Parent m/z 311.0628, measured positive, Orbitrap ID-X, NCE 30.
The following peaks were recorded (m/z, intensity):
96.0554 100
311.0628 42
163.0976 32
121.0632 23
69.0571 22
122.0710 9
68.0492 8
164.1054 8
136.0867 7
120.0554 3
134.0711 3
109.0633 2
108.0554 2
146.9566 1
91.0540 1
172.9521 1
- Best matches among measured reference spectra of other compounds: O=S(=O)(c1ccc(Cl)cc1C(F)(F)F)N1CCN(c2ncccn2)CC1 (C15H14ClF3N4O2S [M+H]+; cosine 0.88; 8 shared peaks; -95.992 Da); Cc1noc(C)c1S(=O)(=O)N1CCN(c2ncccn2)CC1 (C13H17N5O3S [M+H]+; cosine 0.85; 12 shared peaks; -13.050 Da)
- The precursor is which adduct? [M+H]+
- Formulas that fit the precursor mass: C10H13F6O2P (-0.7 ppm), C12H14N4O2S2 (-0.9 ppm), C7H6F4N8O2 (+1.7 ppm), C11H18O6S2 (+3.4 ppm); 43 CHNOPSFCl formulas within 5 ppm
- Which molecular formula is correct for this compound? C12H14N4O2S2
- what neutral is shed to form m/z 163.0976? C4H4O2S2
- Hydrogen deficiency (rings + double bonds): 8
- Give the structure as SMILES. O=S(=O)(c1cccs1)N1CCN(c2ncccn2)CC1
